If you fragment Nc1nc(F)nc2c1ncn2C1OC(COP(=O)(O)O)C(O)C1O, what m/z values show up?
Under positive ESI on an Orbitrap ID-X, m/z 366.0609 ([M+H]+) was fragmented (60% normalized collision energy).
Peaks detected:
mass/charge | INTENSITY
69.033 | 2
97.028 | 3
98.984 | 11
134.046 | 44
154.052 | 100
